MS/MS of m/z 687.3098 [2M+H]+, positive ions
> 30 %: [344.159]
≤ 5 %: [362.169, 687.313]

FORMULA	C16H20F3N3O2
INSTRUMENT	Bruker timsTOF Pro 2
COLLISION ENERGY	20 eV
CCS	251.1
